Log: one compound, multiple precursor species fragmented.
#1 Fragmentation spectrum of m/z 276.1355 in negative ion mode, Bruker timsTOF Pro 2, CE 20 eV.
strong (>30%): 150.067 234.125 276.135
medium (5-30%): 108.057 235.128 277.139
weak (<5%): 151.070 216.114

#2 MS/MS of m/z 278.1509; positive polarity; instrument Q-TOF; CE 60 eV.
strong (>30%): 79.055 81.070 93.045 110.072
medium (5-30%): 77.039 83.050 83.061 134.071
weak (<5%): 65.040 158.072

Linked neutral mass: 277.1428 from 276.1355 as [M-H]-; 277.1436 from 278.1509 as [M+H]+
formula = C14H19N3O3
fragments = from the [M+H]+ precursor, 110.072 C5H8N3+; 93.045 C5H5N2+; 81.070 C6H9+; 79.055 C6H7+; 77.039 C6H5+
smiles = CC(=O)Nc1cccnc1NC(=O)C1CCCOCC1
